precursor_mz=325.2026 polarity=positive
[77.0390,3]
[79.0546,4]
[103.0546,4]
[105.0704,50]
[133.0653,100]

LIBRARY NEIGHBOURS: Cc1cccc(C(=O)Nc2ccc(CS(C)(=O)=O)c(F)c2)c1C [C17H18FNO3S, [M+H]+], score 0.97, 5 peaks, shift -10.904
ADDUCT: [M+H]+
NEUTRAL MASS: 324.1950
CANDIDATE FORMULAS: C19H24N4O (+1.0 ppm), C16H33FOS2 (-1.1 ppm), C14H30FN2O3P (-7.7 ppm), C16H34ClO2P (-9.8 ppm); 25 CHNOPSFCl formulas within 10 ppm
FORMULA: C19H24N4O
PRECURSOR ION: C19H25N4O+
FRAGMENTS: 133.0653 C9H9O+; 105.0704 C8H9+; 103.0546 C8H7+
SMILES: Cc1cc(C)cc(C(=O)N2CCC(c3n[nH]c(C4CC4)n3)CC2)c1
INSTRUMENT: Bruker timsTOF Pro 2
COLLISION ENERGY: 40 eV
CCS: 183.0
